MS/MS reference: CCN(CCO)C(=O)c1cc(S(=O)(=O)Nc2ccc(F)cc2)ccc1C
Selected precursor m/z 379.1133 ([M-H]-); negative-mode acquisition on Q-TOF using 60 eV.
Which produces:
strong (>30%): 109.034 110.042 [C6H5FN-]
medium (5-30%): 108.026 [C6H3FN-] 160.040 174.092 [C11H12NO-] 192.013 204.049 [C11H10NOS-] 263.043
